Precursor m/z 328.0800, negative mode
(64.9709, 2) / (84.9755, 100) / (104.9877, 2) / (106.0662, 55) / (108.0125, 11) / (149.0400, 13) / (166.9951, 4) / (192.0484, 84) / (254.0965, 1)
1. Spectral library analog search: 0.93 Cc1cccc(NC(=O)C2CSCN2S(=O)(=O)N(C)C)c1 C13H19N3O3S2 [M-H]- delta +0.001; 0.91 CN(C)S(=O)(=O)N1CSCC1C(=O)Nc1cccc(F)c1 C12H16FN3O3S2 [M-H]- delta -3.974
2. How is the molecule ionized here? [M-H]-
3. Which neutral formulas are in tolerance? C13H19N3O3S2 (+1.5 ppm), C9H15F3N5O3P (+2.5 ppm), C12H21ClFNO4S (+2.7 ppm), C15H20ClNO3S (+6.2 ppm), C12H22Cl2FN3S (-6.9 ppm); 66 CHNOPSFCl formulas within 10 ppm
4. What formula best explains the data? C13H19N3O3S2
5. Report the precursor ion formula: C13H18N3O3S2-
6. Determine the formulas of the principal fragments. 192.0484 C10H10NOS-; 166.9951 C3H7N2O2S2-; 108.0125 C2H6NO2S-; 106.0662 C7H8N-; 84.9755 C3HOS-
7. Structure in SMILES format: Cc1ccccc1NC(=O)C1CSCN1S(=O)(=O)N(C)C
8. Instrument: Bruker timsTOF Pro 2
9. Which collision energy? 40 eV
10. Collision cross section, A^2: 171.2
